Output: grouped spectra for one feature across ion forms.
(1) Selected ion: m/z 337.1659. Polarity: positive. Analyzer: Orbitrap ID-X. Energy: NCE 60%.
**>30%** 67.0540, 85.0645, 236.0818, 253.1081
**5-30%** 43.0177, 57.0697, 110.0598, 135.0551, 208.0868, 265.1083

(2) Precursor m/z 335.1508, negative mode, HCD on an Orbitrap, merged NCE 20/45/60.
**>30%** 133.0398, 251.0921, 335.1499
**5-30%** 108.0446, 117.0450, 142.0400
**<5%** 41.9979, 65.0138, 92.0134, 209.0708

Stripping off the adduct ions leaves 336.1586 from 337.1659 as [M+H]+; 336.1581 from 335.1508 as [M-H]-.
1. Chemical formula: C19H20N4O2
2. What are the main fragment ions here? from the [M-H]- precursor, 251.0921 C14H11N4O-, 142.0400 C8H4N3-, 108.0446 C6H6NO-
3. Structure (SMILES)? Oc1cccc(Nc2nc(NCC3CCCO3)c3ccccc3n2)c1
4. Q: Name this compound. GNF-Pf-2034
